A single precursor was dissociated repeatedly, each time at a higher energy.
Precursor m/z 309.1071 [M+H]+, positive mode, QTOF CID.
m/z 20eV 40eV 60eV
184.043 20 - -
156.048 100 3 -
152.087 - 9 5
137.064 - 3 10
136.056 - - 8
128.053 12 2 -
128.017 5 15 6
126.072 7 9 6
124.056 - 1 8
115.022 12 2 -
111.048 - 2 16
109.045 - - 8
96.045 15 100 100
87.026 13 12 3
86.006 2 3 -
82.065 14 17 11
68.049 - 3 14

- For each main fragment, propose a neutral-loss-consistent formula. 184.043 C8H10NO2S+; 128.053 C6H10NS+; 128.017 C5H6NOS+; 96.045 C5H6NO+; 87.026 C4H7S+; 68.049 C4H6N+
- Formula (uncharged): C15H17FN2O2S
- SMILES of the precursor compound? Cc1cc(CSC(C)C(=O)Nc2ccc(C)c(F)c2)on1
